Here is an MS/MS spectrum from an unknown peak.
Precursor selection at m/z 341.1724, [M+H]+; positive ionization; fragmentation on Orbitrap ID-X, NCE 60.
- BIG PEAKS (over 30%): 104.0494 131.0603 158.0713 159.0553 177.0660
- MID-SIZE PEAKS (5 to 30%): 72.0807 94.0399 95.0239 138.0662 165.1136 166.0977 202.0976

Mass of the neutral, [M+H]+ basis: 341.1724 - 1.0073 = 340.1651 Da
Q: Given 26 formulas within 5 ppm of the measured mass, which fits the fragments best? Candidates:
C17H20N6O2 +1.0 ppm, 100%
C14H21FN6O3 -2.3 ppm, 100%
C12H21ClN10 +3.5 ppm, 77%
C15H25N4O3P -3.8 ppm, 100%
C16H25ClN4O2 -4.4 ppm, 78%
Equal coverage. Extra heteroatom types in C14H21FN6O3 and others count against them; C17H20N6O2 stands (+1.0 ppm, RDBE 11).
How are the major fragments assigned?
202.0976 C11H12N3O+, loss of C6H9N3O
166.0977 C8H12N3O+, loss of C9H9N3O
159.0553 C9H7N2O+, loss of C8H14N4O
158.0713 C9H8N3+, loss of C8H13N3O2
138.0662 C6H8N3O+, loss of C11H13N3O
131.0603 C8H7N2+, loss of C9H14N4O2
95.0239 C4H3N2O+, loss of C13H18N4O
94.0399 C4H4N3+, loss of C13H17N3O2
72.0807 C4H10N+, loss of C13H11N5O2
We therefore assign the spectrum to CCN(CCNC(=O)c1ccn[nH]1)C(=O)c1cc(C)cc2cn[nH]c12, a compound of formula C17H20N6O2.
